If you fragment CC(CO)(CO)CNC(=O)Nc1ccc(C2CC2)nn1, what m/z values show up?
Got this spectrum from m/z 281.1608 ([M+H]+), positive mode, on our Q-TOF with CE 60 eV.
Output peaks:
- over 30%: 79.0292 80.0495 92.0497 93.0577 119.0604 136.0876 162.0670
- 5 to 30%: 65.0388 81.0454 82.0529 109.0766 110.0716
